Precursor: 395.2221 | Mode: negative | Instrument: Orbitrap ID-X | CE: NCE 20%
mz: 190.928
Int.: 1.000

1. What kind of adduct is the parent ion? [M+Cl]-
2. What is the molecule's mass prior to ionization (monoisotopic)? 360.2525
3. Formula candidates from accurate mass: C20H32N4O2 (+0.5 ppm), C17H33FN4O3 (-2.7 ppm), C15H33ClN8 (+2.9 ppm); 11 CHNOPSFCl formulas within 5 ppm
4. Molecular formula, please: C20H32N4O2
